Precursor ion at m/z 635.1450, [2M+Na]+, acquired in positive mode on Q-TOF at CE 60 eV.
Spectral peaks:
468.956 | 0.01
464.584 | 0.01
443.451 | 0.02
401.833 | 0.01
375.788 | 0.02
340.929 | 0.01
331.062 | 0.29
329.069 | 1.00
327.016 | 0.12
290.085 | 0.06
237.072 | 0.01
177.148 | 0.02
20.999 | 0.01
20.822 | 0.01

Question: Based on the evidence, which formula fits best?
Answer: C15H15ClN2O3
Question: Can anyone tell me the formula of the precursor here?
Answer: C30H30Cl2N4NaO6+
